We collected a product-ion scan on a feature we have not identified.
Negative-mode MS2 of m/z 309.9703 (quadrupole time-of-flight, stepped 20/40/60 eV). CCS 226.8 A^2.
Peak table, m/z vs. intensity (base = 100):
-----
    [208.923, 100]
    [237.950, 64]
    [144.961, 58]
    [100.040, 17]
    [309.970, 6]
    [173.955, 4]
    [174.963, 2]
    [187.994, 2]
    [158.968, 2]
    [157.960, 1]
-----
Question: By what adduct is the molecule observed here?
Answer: [M-H]-
Question: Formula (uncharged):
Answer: C10H11Cl2NO4S
Question: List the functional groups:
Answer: carboxylic acid; sulfonamide; benzene ring; aryl chloride
Question: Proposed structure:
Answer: CC(C(=O)O)N(C)S(=O)(=O)c1ccc(Cl)cc1Cl
